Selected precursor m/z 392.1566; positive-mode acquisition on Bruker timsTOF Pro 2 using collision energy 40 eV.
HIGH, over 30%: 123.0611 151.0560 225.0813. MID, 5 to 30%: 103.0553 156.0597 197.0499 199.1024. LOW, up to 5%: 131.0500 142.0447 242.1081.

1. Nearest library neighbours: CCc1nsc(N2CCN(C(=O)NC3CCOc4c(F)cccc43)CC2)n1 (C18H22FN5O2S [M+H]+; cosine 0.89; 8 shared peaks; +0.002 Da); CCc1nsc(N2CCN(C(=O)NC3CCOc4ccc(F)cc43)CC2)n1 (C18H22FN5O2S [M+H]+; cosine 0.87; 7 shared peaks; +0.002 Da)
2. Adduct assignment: [M+H]+
3. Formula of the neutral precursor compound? C18H22FN5O2S
4. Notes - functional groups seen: urea, benzene ring, aryl fluoride
5. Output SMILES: Cc1nsc(N2CCCN(C(=O)NC3CCOc4c(F)cccc43)CC2)n1
